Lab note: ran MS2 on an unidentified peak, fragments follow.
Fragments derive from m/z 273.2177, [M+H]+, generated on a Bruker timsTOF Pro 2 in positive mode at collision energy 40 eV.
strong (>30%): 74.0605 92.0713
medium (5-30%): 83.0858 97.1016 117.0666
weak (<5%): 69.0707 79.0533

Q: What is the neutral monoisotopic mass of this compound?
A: 272.2100
Q: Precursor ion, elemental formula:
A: C14H29N2O3+
Q: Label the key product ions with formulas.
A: 92.0713 C3H10NO2+; 83.0858 C6H11+; 74.0605 C3H8NO+
Q: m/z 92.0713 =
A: C3H10NO2+
Q: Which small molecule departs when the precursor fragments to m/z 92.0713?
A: C11H19NO
Q: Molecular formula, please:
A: C14H28N2O3
Q: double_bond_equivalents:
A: 2
Q: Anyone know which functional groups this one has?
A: alcohol, urea
Q: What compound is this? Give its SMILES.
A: C(CO)(CO)NC(=O)NC1CCCC(C(C)C)CC1
